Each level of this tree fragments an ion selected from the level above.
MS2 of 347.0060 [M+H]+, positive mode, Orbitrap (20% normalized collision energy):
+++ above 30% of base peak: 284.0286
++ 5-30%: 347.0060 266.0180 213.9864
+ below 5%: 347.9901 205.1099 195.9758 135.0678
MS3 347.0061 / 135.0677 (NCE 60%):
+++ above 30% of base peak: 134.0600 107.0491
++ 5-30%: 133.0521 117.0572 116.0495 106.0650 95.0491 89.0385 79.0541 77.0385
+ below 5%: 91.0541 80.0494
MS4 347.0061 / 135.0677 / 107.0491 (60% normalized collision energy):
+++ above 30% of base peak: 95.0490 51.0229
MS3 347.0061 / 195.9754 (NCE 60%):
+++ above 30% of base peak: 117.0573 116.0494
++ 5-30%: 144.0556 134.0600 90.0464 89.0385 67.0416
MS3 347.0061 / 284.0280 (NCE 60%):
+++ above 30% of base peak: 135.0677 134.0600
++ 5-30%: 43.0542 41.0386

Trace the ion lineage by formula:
C12H16BrN2O3S+, minus C4H9NO3S gives C8H7BrN+
{"formula": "C12H15BrN2O3S", "smiles": "c12cc(Br)c(S(N)(=O)=O)cc1N(C(=O)C(C)C)CC2"}
